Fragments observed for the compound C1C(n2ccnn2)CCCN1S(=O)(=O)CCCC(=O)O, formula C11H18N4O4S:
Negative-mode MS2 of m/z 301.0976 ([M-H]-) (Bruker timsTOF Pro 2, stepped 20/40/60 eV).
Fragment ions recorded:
masses: [68.025, 101.025, 123.093, 148.992, 151.099, 215.061, 301.098]
heights: [5, 13, 25, 10, 2, 100, 9]
CCS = 161.9
